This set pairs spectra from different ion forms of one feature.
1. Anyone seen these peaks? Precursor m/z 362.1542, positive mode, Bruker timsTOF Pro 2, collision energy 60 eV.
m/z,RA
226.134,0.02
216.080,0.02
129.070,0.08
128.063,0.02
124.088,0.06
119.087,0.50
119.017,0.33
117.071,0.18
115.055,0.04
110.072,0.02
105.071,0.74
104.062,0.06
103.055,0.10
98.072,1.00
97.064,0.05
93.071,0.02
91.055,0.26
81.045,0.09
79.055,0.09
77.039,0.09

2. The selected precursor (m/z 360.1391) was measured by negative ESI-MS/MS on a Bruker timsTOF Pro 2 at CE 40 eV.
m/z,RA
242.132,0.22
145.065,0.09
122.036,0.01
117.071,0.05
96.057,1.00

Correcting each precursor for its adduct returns 361.1469 from 362.1542 as [M+H]+; 361.1464 from 360.1391 as [M-H]-.
{"formula": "C18H23N3O3S", "fragments": "from the [M+H]+ precursor, 119.087 C9H11+; 119.017 C4H7O2S+; 105.071 C8H9+; 98.072 C4H8N3+; 91.055 C7H7+", "smiles": "Cc1cccc(CCC(=O)Nc2cc(C)nn2C2CCS(=O)(=O)C2)c1"}
